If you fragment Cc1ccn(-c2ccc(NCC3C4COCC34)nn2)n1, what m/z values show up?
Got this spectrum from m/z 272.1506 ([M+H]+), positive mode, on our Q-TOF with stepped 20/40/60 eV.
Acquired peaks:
abundant (over 30%)	272.151 [C14H18N5O+], 176.094 [C8H10N5+]
less abundant (5 to 30%)	200.094 [C10H10N5+], 188.094 [C9H10N5+], 79.054 [C6H7+], 77.039 [C6H5+]
low abundance (up to 5%)	242.140 [C13H16N5+], 159.067 [C8H7N4+], 135.067, 133.064, 97.065 [C6H9O+], 83.060 [C4H7N2+], 67.054 [C5H7+]
CCS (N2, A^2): 168.7
